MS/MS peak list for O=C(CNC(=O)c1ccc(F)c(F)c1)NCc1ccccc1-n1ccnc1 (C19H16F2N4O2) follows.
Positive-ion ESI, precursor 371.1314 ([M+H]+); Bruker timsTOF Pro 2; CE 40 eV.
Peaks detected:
141.0153 100
157.0766 56
174.1033 16
130.0657 15
113.0204 7
184.0876 6
156.0688 4
371.1320 2
103.0549 2
